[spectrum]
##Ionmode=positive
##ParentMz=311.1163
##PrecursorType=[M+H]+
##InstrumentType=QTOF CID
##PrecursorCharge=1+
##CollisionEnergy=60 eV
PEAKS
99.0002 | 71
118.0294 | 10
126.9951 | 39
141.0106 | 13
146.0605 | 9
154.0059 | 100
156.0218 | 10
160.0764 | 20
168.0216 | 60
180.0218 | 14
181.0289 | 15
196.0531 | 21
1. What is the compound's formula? C15H19ClN2O3
2. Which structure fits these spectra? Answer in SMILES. c1cc(Cl)c2c(c1)N(CC(=O)N1CCOCC1)CC(C)O2
